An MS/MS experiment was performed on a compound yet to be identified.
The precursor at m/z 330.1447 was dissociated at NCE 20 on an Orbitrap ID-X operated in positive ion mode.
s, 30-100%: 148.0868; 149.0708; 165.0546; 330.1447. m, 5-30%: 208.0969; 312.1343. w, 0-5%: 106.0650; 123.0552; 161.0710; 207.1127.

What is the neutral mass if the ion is [M+H]+? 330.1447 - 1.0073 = 329.1374 Da.
5 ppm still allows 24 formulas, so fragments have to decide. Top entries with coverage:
C15H21F2N3OS +0.3 ppm, 99%
C17H19N3O4 -0.4 ppm, 100%
C11H20N7O3P +2.7 ppm, 93%
C14H20FN3O5 -3.9 ppm, 93%
C10H16FN9O3 +4.3 ppm, 93%
Parsimony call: C17H19N3O4 (-0.4 ppm, RDBE 10) beats C15H21F2N3OS, which covers the fragments equally but needs more heteroatom kinds.
Explaining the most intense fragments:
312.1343 C17H18N3O3+, loss of water (H2O)
208.0969 C11H14NO3+, loss of C6H6N2O
165.0546 C9H9O3+, loss of C8H11N3O
149.0708 C8H9N2O+, loss of C9H11NO3
148.0868 C8H10N3+, loss of C9H10O4
Substructure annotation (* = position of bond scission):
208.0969 *CCNC(=O)c1cc(OC)cc(OC)c1
165.0546 *C(=O)c1cc(OC)cc(OC)c1
149.0708 *CCNC(=O)c1ccccn1
Identity: N-{2-[(3,5-dimethoxybenzoyl)amino]ethyl}-2-pyridinecarboxamide, C17H19N3O4, structure COc1cc(OC)cc(C(=O)NCCNC(=O)c2ccccn2)c1.
